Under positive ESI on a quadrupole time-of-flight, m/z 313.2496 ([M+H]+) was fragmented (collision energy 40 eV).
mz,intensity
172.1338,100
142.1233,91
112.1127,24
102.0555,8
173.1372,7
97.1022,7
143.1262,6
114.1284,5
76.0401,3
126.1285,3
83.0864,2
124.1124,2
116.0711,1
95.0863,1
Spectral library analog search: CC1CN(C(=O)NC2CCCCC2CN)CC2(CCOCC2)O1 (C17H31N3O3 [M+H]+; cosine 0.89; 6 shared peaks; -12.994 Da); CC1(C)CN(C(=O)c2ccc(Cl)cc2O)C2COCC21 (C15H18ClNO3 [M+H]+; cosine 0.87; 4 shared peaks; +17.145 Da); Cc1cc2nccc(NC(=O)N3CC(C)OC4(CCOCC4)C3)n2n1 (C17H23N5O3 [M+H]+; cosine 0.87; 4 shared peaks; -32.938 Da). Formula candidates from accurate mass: C17H32N2O3 (+3.3 ppm), C17H32F4 (-5.4 ppm), C12H30F2N6O (-8.3 ppm); 6 CHNOPSFCl formulas within 10 ppm. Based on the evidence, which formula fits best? C17H32N2O3. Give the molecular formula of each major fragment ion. 172.1338 C9H18NO2+; 142.1233 C8H16NO+; 112.1127 C7H14N+; 102.0555 C4H8NO2+; 97.1022 C7H13+. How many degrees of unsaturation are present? 3. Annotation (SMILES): C(CN)(CC(=O)OCC(=O)N1C(C)CCCC1C)CC(C)C.
